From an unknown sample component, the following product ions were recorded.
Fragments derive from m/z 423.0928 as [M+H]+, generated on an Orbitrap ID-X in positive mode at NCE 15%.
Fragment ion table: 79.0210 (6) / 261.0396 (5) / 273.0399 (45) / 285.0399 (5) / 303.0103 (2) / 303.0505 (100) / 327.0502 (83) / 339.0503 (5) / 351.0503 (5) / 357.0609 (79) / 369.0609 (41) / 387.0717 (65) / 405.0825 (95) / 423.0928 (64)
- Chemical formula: C19H18O11
- SMILES: O=c1c2cc(O)c(O)cc2oc2cc(O)c(C3OC(CO)C(O)C(O)C3O)c(O)c12
- Identified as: Mangiferin
